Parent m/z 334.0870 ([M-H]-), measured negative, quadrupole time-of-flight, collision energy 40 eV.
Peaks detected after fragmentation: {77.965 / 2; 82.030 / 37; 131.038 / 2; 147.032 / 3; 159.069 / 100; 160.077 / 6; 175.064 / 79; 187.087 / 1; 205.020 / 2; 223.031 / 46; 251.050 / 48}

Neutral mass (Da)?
335.0940
Any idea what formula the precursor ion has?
C15H16N3O4S-
To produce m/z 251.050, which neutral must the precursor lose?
C4H5NO
What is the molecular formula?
C15H17N3O4S
Unsaturation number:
9
What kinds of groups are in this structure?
lactam; sulfonamide; benzene ring
Any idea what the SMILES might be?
O=C1CCCc2cc(S(=O)(=O)NCc3ncc(C)o3)ccc2N1
